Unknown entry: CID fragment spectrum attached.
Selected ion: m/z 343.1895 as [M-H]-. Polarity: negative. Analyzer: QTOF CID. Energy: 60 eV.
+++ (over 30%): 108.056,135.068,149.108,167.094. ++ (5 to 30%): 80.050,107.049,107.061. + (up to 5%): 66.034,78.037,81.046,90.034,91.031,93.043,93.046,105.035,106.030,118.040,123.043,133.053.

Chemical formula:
C17H24N6O2
Putative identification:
4-[(3S,4S)-1-(3-cyclohexyl-1H-pyrazole-5-carbonyl)-4-methoxypyrrolidin-3-yl]-1H-1,2,3-triazole
What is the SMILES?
n1[nH]c(C(=O)N2CC(OC)C(c3c[nH]nn3)C2)cc1C1CCCCC1
